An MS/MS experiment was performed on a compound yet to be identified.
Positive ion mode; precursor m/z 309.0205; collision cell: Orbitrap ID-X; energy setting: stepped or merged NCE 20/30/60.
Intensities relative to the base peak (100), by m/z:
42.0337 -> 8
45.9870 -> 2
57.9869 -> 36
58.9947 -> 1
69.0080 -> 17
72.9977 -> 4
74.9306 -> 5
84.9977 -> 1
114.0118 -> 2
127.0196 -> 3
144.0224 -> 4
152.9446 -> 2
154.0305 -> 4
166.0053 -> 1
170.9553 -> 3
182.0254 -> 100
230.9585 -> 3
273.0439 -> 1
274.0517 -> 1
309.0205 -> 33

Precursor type [M+H]+; M(neutral) = 309.0205 - 1.0073 = 308.0132 Da.
Tolerance 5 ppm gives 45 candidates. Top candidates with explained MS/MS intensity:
C11H9N4O3PS -0.2 ppm, 93%
C12H9ClN4O2S -0.8 ppm, 94%
C10H5FN6O3S +1.4 ppm, 93%
C7H9ClF4N4OS +3.4 ppm, 95%
C8H10FN4O4PS -4.0 ppm, 95%
Same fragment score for C12H9ClN4O2S and C7H9ClF4N4OS; reported formula C12H9ClN4O2S (error -0.8 ppm, RDBE 10).
So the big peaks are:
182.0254 C6H6N4OS+, loss of C6H4ClO
154.0305 C5H6N4S+, loss of C7H4ClO2
Putative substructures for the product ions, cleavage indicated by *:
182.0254 *Cc1nn2c(=O)c(C)nnc2s1
Annotation: n1nc2sc(COc3ccccc3Cl)nn2c(=O)c1C, C12H9ClN4O2S
